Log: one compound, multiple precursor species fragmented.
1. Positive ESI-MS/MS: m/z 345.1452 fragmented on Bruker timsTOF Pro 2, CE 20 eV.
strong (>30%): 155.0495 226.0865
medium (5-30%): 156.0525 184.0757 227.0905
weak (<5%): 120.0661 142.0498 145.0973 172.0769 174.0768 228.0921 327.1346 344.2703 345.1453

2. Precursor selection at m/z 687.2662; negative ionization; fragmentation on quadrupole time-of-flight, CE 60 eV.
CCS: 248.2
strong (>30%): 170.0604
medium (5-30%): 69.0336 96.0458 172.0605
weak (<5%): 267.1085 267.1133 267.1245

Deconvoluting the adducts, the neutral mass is 344.1379 from 345.1452 as [M+H]+; 344.1367 from 687.2662 as [2M-H]-.
1. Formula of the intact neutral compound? C18H20N2O5
2. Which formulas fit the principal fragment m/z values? from the [M+H]+ precursor, 226.0865 C14H12NO2+, 184.0757 C12H10NO+, 155.0495 C11H7O+
3. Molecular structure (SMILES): COCC(NC(=O)CCNC(=O)c1ccc2ccccc2c1)C(=O)O
4. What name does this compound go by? 3-methoxy-2-{3-[(naphthalen-2-yl)formamido]propanamido}propanoic acid
